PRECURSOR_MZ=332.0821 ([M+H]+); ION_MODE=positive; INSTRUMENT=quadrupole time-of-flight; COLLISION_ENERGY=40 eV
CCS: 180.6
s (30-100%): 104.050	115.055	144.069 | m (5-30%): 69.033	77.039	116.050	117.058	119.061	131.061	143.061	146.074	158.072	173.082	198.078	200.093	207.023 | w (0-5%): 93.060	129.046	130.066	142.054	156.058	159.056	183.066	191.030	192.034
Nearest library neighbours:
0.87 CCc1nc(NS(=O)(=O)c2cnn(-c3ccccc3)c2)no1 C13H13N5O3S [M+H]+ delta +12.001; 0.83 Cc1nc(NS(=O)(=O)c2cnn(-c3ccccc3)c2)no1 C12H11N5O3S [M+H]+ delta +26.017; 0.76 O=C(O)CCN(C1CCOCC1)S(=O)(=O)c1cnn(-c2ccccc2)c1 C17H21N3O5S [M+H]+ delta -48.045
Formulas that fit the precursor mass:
C14H13N5O3S (+2.8 ppm), C12H15F2N5S2 (+3.4 ppm), C9H11F2N9OS (-8.2 ppm); 77 CHNOPSFCl formulas within 10 ppm
Give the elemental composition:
C14H13N5O3S
Please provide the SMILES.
O=S(=O)(Nc1noc(C2CC2)n1)c1cnn(-c2ccccc2)c1
